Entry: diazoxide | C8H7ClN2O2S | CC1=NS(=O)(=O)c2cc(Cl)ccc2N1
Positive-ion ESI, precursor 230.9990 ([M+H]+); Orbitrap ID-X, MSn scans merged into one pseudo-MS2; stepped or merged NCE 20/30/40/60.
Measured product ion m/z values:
230.9993  90
144.0211  40
142.0054  50
126.0104  100
114.0104  74
98.9995  61
90.0337  43
72.9839  54
